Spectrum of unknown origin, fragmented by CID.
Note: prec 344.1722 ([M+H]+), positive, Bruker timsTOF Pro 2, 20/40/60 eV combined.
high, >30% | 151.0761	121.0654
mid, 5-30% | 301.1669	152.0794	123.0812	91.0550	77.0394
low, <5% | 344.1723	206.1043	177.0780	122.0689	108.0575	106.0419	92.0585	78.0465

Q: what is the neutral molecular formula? C17H21N5O3. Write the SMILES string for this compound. COc1ccc(OC)c(CNC(=O)Nc2cc(C)n(CCC#N)n2)c1. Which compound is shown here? 3-[1-(2-cyanoethyl)-5-methyl-1H-pyrazol-3-yl]-1-[(2,5-dimethoxyphenyl)methyl]urea.
